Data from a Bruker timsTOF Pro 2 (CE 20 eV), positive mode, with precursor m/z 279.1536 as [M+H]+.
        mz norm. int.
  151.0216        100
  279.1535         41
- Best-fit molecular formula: C15H22N2OS
- PRECURSOR_FORMULA: C15H23N2OS+
- Assign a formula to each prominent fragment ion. 151.0216 C8H7OS+
- Output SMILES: CCCN(C(=O)c1ccc(SC)cc1)C1CCNC1
